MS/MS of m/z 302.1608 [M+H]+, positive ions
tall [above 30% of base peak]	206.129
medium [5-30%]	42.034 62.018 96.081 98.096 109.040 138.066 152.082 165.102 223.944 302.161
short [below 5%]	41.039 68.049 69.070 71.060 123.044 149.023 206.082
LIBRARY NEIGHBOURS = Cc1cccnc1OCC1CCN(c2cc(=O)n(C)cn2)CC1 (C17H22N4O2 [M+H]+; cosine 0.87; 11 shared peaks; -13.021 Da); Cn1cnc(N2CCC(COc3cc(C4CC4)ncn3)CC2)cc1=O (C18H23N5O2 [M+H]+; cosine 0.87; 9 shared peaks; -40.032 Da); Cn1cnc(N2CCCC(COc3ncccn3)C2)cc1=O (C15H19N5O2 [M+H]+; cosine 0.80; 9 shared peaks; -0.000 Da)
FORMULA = C15H19N5O2
FRAGMENTS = 42.034 C2H4N+
GROUPS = piperidine; pyrimidine
SMILES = Cn1cnc(N2CCC(COc3cnccn3)CC2)cc1=O
INSTRUMENT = Orbitrap ID-X, MSn scans merged into one pseudo-MS2
COLLISION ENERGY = NCE 20/30/40/60 merged
